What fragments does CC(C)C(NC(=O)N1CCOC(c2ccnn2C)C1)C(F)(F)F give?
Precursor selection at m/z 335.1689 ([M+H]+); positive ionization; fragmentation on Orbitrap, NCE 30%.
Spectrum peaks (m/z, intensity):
(44.0495, 33) (72.0443, 601) (83.0603, 31) (86.0600, 104) (97.0760, 582) (123.0792, 23) (125.0710, 99) (168.1134, 1000) (176.0822, 51) (194.0928, 94) (211.1058, 46) (335.1697, 90)
